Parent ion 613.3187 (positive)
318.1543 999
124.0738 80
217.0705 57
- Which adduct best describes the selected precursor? [2M+Na]+
- Neutral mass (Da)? 295.1644
- Formula: C13H21N5O3
- Fragmentation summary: 318.1543 C13H21N5NaO3+; 124.0738 C5H11NNaO+
- What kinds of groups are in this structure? methoxy; urea; pyrimidine
- Annotation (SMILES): COc1ncnc(N(C)C)c1NC(=O)NC1(C)CCOC1
- Instrument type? Bruker timsTOF Pro 2
- CE: 20/40/60 eV combined
- Collision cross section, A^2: 242.0
